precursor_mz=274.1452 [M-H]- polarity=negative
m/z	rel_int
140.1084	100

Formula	C16H21NO3
Precursor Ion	C16H20NO3-
Fragments	140.1084 C8H14NO-
Smiles	CN(Cc1ccc(C(=O)O)cc1)C(=O)CCC1CCC1
Instrument	Bruker timsTOF Pro 2
Collision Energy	40 eV
Ccs	180.8
